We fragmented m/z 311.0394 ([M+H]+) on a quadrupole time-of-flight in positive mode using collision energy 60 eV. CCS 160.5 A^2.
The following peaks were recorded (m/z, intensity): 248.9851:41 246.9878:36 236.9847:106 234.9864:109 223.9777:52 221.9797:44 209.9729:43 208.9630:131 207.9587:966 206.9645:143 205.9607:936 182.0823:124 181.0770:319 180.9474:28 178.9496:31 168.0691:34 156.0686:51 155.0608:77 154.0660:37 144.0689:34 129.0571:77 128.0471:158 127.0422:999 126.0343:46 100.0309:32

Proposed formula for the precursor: C13H16BrN2O2+. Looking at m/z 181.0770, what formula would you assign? C12H9N2+. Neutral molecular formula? C13H15BrN2O2. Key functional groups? alcohol, methoxy, aniline nitrogen, benzene ring, pyridine, aryl bromide. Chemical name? 1-[(6-bromoquinolin-2-yl)amino]-3-methoxypropan-2-ol. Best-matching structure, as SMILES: COCC(O)CNc1ccc2cc(Br)ccc2n1.
